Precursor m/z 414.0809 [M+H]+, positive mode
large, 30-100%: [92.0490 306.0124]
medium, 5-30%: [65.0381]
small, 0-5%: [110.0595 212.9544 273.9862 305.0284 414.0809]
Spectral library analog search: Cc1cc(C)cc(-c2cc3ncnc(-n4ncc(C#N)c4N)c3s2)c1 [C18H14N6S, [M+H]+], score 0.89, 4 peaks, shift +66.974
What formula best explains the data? C20H20BrN3O2
For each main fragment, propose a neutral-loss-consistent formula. 306.0124 C14H13BrNO2+; 110.0595 C6H8NO+; 92.0490 C6H6N+
Translate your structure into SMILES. COc1cc(CNCc2ccccn2)cc(Br)c1OCc1cccnc1
Instrument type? Orbitrap ID-X
Which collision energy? stepped or merged NCE 20/30/60
